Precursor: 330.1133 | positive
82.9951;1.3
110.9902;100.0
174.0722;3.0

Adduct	[M+H]+
Neutral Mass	329.1059
Candidate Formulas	C14H15N7OS (+0.4 ppm), C10H18ClF2N5O3 (-1.8 ppm), C11H16FN7O2S (-3.0 ppm), C13H19F4NO2S (-3.8 ppm); 30 CHNOPSFCl formulas within 5 ppm
Formula	C14H15N7OS
Fragments	110.9902 C5H3OS+
Groups	amide, piperazine, thiophene, pyrimidine
Smiles	Cn1nnc2c(N3CCN(C(=O)c4cccs4)CC3)ncnc21
Instrument	Orbitrap ID-X
Collision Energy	60% (normalized)
